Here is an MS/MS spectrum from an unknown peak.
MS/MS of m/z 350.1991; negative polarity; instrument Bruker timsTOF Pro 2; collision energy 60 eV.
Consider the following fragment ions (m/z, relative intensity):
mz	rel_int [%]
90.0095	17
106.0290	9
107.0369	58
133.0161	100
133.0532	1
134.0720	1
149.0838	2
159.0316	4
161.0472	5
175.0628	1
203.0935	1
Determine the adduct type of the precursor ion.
[M-H]-
Mass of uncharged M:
351.2059
Q: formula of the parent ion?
C20H24N5O-
Which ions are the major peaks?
161.0472 C7H5N4O-; 133.0161 C5HN4O-; 107.0369 C4H3N4-; 106.0290 C6H4NO-; 90.0095 C4N3-
Which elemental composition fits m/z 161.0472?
C7H5N4O-
So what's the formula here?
C20H25N5O
Inferred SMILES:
CC(C)n1cc(C#N)c(NC(=O)C2CCCN(Cc3ccccc3)C2)n1
